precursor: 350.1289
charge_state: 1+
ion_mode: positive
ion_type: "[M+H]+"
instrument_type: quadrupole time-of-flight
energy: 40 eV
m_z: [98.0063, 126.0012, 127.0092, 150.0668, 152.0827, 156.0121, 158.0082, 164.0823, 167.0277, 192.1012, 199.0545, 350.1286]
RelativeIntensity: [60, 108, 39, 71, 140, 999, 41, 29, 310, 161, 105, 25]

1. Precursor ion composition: C15H20N5O3S+
2. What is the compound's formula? C15H19N5O3S
3. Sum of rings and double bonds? 9
4. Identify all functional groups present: amide; methoxy; piperazine; thiazole; pyrimidine
5. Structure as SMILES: COCc1nc(C(=O)N2CCN(c3nccc(OC)n3)CC2)cs1
